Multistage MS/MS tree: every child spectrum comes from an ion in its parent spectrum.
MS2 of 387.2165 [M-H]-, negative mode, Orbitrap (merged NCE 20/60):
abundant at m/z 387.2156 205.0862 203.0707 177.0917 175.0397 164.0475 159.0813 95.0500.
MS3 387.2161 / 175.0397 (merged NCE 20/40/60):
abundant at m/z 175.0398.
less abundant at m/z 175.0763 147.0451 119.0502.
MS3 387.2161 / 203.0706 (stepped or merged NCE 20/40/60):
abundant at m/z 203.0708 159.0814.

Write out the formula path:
C23H31O5-, minus C11H20O2 gives C12H11O3-
Q: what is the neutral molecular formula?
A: C23H32O5
Q: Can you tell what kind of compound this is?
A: Organooxygen compounds / Carbonyl compounds
Q: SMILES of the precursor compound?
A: CC(=CCc1c(O)cc(C)c(C=O)c1O)C(O)CC1(C)C(C)CCC(=O)C1C
